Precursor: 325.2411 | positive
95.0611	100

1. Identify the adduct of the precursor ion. [M+H]+
2. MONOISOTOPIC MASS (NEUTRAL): 324.2325
3. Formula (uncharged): C17H29FN4O
4. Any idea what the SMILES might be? CC1CC(NCC2CC(F)CN2Cc2cnn(C)c2)CC(C)O1
5. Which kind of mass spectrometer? Bruker timsTOF Pro 2
6. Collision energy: 60 eV
